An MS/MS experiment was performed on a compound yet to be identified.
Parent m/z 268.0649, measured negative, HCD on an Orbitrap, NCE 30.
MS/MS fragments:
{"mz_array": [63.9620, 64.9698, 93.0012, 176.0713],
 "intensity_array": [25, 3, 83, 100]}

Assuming [M-H]-, subtracting the adduct gives 268.0649 + 1.0073 = 269.0722 Da for the neutral.
Within 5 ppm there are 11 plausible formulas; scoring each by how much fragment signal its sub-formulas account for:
C12H15NO4S 0.0 ppm, 100%
C15H12ClN3 +0.7 ppm, 0%
C11H13FN3O2P -2.8 ppm, 47%
C7H16ClN5O2S +3.2 ppm, 100%
C9H16FNO5S -4.3 ppm, 53%
Candidate C12H15NO4S preferred (0.0 ppm, RDBE 6); candidates such as C7H16ClN5O2S achieve the same coverage only with more heteroatom kinds.
Subformula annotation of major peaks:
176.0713 C10H10NO2-, loss of C2H4O2S
93.0012 C2H5O2S-, loss of C10H9NO2
63.9620 O2S-, loss of C12H14NO2
Rough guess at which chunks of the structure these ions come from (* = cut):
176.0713 *N1Cc2ccccc2CC1C(=O)O
93.0012 *S(=O)(=O)CC
Correct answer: CCS(=O)(=O)N1Cc2ccccc2CC1C(=O)O with formula C12H15NO4S
FYI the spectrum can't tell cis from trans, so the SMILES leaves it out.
